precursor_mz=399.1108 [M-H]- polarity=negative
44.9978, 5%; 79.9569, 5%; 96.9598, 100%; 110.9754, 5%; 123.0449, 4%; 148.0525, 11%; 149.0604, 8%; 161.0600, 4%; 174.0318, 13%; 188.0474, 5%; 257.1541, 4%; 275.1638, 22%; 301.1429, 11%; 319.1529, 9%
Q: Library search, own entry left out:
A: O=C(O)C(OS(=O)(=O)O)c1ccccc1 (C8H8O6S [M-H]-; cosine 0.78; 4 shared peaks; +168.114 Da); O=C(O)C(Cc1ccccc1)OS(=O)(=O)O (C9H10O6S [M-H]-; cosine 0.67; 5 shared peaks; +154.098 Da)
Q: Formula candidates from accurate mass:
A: C22H22ClFN2S (+1.1 ppm), C15H30ClN2O2PS2 (+1.5 ppm), C21H24Cl2F2O (+2.1 ppm), C18H24O8S (-2.8 ppm), C24H23Cl2F (+5.0 ppm); 88 CHNOPSFCl formulas within 5 ppm
Q: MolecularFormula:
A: C18H24O8S
Q: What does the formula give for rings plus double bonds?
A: 7
Q: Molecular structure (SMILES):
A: CC1CCCC(O)CCCC=Cc2cc(OS(=O)(=O)O)cc(O)c2C(=O)O1
Q: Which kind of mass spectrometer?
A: Orbitrap ID-X
Q: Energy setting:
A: 60% (normalized)
